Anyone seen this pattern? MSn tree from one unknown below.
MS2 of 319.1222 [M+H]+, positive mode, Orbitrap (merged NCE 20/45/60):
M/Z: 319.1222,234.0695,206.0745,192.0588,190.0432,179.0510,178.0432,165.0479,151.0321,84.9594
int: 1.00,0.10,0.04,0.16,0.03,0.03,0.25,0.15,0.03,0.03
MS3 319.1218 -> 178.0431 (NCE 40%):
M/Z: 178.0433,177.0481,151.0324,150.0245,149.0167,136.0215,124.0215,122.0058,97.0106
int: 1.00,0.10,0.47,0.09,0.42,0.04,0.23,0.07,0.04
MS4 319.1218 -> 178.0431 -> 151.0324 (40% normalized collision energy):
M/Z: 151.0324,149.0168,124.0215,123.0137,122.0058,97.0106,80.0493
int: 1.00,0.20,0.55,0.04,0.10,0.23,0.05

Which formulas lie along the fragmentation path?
C15H19N4O2S+ -(C7H11NO2)-> C8H8N3S+ -(CHN)-> C7H7N2S+
1. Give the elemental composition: C15H18N4O2S
2. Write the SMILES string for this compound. Cc1csc2c(N3CCOC(C(=O)NC4CC4)C3)ncnc12
